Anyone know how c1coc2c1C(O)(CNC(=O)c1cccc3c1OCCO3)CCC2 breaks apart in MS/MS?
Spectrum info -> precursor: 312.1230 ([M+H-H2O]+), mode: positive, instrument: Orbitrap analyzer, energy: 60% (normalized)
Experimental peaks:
| m/z | rel. int. | ion |
|---|---|---|
| 79.0538 | 50 | C6H7+ |
| 107.0123 | 102 | C6H3O2+ |
| 107.0487 | 97 | C7H7O+ |
| 121.0280 | 30 | C7H5O2+ |
| 135.0437 | 26 | C8H7O2+ |
| 163.0387 | 999 | C9H7O3+ |
